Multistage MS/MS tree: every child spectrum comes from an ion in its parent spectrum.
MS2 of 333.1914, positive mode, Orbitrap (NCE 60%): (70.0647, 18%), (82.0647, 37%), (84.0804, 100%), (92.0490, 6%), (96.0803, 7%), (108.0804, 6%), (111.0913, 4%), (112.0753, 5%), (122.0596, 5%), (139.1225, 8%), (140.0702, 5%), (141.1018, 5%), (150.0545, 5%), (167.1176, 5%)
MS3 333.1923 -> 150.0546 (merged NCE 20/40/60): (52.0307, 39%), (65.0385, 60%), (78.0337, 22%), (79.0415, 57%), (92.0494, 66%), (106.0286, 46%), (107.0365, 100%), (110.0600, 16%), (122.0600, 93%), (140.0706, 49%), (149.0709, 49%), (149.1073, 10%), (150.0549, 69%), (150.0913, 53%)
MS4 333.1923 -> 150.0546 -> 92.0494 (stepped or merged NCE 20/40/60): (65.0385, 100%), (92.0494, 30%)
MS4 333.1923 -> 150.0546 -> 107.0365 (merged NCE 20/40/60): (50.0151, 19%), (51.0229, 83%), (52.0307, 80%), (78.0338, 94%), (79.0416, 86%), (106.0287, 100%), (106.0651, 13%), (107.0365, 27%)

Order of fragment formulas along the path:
C17H25N4O3+ -(C9H17N3O)-> C8H8NO2+ -(C2H2O2)-> C6H6N+
C17H25N4O3+ -(C9H17N3O)-> C8H8NO2+ -(C2H3O)-> C6H5NO+
Adduct: [M+H]+. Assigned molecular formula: C17H24N4O3. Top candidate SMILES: COc1cncc(C(=O)NC2CN(C3CCCN(C)C3=O)C2)c1C.
